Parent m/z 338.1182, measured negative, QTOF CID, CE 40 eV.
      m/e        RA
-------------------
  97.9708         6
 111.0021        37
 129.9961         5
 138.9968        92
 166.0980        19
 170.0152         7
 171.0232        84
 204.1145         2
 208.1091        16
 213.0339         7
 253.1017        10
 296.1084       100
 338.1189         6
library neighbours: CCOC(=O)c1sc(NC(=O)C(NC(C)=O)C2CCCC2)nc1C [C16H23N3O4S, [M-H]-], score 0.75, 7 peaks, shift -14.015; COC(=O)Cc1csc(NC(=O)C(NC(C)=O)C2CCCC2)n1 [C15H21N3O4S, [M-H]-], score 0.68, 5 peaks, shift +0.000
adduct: [M-H]-
candidate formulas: C15H21N3O4S (+0.6 ppm), C7H21Cl2F2N9 (-3.0 ppm), C16H17N7S (-3.4 ppm), C15H21F4NOS (-7.4 ppm), C12H22ClF4NO3 (+9.0 ppm); 59 CHNOPSFCl formulas within 10 ppm
formula: C15H21N3O4S
neutral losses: C2H2O (ketene) to 296.1084
smiles: O(C)C(=O)c1sc(NC(=O)CC2CCCCN2C(C)=O)nc1C
